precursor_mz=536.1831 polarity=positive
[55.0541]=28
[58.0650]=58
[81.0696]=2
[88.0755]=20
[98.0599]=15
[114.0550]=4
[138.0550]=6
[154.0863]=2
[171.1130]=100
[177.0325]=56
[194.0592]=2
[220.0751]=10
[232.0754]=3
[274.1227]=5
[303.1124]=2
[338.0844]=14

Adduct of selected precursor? [M+H]+
Mass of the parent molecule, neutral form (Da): 535.1764
Formula: C23H29F4N3O5S
What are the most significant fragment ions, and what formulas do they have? 177.0325 C8H5F4+; 171.1130 C8H15N2O2+; 58.0650 C3H8N+
Substructures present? amide, sulfone, ketone, secondary amine, benzene ring, trifluoromethyl, aryl fluoride
Write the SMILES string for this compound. CCC(NC(=O)C(CS(=O)(=O)CC1CC1)NC(c1ccc(F)cc1)C(F)(F)F)C(=O)C(=O)NC1CC1
MS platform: Orbitrap ID-X
CE: NCE 30%
